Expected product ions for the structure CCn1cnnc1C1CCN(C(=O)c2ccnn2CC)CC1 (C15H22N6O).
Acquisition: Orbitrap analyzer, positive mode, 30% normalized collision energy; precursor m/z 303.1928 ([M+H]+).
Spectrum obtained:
ms2 = {82.0650: 2.7, 95.0239: 3.0, 98.0711: 2.4, 123.0552: 55.1, 164.1182: 2.6, 179.1292: 4.3, 181.1449: 5.1, 207.1240: 100.0, 275.1614: 2.5, 303.1928: 33.3}
